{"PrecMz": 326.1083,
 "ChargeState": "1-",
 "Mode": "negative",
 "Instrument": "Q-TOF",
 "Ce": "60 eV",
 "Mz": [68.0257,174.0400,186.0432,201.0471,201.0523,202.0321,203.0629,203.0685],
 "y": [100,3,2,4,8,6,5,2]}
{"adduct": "[M-H]-", "formula": "C16H17N5OS", "fragments": "202.0321 C11H8NOS-; 174.0400 C10H8NS-; 68.0257 C2H2N3-", "rdbe": "11", "groups": "amide, benzene ring, thiazole", "smiles": "O=C(CCn1cncn1)Nc1nc2c3c(ccc2s1)CCCC3", "name": "N-{6H,7H,8H,9H-naphtho[1,2-d][1,3]thiazol-2-yl}-3-(1H-1,2,4-triazol-1-yl)propanamide"}
